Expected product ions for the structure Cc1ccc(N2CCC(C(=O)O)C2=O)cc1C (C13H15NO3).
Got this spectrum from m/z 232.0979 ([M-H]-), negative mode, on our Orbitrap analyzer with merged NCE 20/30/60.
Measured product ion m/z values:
intense [30-100%] at m/z 188.107 [C12H14NO-] 160.112 [C11H14N-] 232.097 [C13H14NO3-].
moderate [5-30%] at m/z 44.998 [CHO2-] 144.081 [C10H10N-].
